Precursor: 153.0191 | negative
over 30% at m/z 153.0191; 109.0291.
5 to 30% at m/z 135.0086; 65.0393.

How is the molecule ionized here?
[M-H]-
State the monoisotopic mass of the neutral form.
154.0266
Anyone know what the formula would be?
C7H6O4
Note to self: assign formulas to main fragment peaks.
135.0086 C7H3O3-, 109.0291 C6H5O2-, 65.0393 C5H5-
Chemical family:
Benzoic acids and derivatives
NP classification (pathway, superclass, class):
Shikimates and Phenylpropanoids; Phenolic acids (C6-C1)
Predicted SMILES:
O=C(O)c1c(O)cccc1O
Give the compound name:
2,6-DIHYDROXYBENZOIC ACID
Which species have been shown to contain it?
Olea europaea
Instrument:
Orbitrap ID-X
Which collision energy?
NCE 20%
